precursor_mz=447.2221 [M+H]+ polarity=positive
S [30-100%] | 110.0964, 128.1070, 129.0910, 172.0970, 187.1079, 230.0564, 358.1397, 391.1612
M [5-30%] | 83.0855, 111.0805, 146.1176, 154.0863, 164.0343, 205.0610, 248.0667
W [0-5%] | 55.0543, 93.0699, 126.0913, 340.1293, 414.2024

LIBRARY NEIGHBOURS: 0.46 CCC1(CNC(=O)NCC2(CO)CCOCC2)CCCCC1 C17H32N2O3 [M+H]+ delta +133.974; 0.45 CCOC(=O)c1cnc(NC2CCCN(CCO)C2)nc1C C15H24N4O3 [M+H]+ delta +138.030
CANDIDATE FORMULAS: C22H33ClF2N2O3 (+0.1 ppm), C24H35N2O2PS (-1.9 ppm), C19H34ClF3N2O4 (-2.5 ppm), C18H34F4N4S2 (-2.9 ppm), C22H30N4O6 (-3.8 ppm); 74 CHNOPSFCl formulas within 5 ppm
FORMULA: C22H30N4O6
PRECURSOR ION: C22H31N4O6+
CLASS: Benzenoids > Benzene and substituted derivatives > Phenylcarbamic acid esters
SMILES: CC(C)(C)OC(=O)Nc1ccc(-c2cc(C(=O)NCCCCCCC(=O)NO)no2)cc1
INSTRUMENT: Orbitrap ID-X
COLLISION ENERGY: NCE 20%
